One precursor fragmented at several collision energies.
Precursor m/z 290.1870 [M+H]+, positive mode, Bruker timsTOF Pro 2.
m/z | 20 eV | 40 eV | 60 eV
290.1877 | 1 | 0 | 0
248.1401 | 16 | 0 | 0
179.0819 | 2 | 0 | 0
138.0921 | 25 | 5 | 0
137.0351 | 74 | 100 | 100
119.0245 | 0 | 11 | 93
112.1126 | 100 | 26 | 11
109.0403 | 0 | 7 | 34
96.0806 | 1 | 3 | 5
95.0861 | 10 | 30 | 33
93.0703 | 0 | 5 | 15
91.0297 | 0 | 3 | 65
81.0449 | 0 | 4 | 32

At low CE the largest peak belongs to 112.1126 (C7H14N+); by high CE, 137.0351 (C6H5N2O2+) is largest.
fragments	248.1401 C13H18N3O2+; 138.0921 C8H12NO+; 137.0351 C6H5N2O2+; 119.0245 C6H3N2O+; 112.1126 C7H14N+; 109.0403 C5H5N2O+; 95.0861 C7H11+; 93.0703 C7H9+
formula	C16H23N3O2
smiles	CC(C)Oc1ncccc1NC(=O)N1CCCC2(CC2)C1
name	N-[2-(propan-2-yloxy)pyridin-3-yl]-5-azaspiro[2.5]octane-5-carboxamide
